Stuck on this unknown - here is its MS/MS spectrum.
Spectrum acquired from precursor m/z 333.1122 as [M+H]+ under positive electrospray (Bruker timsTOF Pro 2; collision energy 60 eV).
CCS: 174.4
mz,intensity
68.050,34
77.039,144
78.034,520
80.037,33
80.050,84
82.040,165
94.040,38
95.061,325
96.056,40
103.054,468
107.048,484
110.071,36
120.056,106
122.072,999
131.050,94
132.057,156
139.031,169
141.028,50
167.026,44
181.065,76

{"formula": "C16H17ClN4O2", "smiles": "O=C(NC1(c2nnc[nH]2)CCC1)C1COc2ccc(Cl)cc2C1"}
